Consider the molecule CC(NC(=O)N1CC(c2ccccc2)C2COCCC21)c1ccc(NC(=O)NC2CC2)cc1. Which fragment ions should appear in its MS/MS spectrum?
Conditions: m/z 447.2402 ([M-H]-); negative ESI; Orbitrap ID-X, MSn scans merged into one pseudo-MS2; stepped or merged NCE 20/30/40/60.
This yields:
strong (>30%): 118.0662 [C8H8N-] 201.1026 [C12H13N2O-] 245.1288 [C14H17N2O2-]
medium (5-30%): 41.9982 [CNO-]
weak (<5%): 92.0506 [C6H6N-] 447.2405 [C26H31N4O3-]
